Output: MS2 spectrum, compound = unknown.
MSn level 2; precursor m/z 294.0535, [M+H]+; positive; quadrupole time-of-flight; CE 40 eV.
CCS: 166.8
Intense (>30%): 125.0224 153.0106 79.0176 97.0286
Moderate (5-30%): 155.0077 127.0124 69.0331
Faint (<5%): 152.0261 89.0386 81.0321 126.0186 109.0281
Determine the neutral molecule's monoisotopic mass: 293.0455
Interpreted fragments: 153.0106 C8H6ClO+, 125.0224 C6H5O3+, 97.0286 C5H5O2+, 79.0176 C5H3O+, 69.0331 C4H5O+
Going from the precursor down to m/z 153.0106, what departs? C6H7NO3
Neutral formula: C14H12ClNO4
Translate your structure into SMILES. Cc1cc(Cl)ccc1C(=O)NCc1ccc(C(=O)O)o1
Name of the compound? 5-{[(4-chloro-2-methylphenyl)formamido]methyl}furan-2-carboxylic acid
